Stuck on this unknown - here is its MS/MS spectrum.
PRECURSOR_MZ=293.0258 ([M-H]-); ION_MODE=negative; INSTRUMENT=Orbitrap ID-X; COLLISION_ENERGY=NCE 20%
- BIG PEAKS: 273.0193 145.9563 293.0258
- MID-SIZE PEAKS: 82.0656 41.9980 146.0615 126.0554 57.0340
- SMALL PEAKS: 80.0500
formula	C11H13Cl2FN2O2
smiles	CC(C)(O)C(F)CNC(=O)c1cnc(Cl)cc1Cl
name	(R)-4,6-DICHLORO-N-(2-FLUORO-3-HYDROXY-3-METHYLBUTYL)NICOTINAMIDE
